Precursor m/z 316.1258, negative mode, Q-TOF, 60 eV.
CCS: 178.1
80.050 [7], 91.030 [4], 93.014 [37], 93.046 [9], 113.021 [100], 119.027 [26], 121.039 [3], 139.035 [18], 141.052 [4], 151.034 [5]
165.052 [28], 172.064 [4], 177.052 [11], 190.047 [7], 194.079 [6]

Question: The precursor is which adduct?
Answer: [M-H]-
Question: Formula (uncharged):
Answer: C17H17F2N3O
Question: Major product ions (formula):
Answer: 177.052 C11H7F2-, 165.052 C10H7F2-, 139.035 C8H5F2-, 119.027 C6H3N2O-, 113.021 C6H3F2-, 93.046 C5H5N2-, 93.014 C6H2F-, 80.050 C5H6N-
Question: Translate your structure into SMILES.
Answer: O=C(Nc1cccnc1)N1CCC(c2ccc(F)c(F)c2)CC1
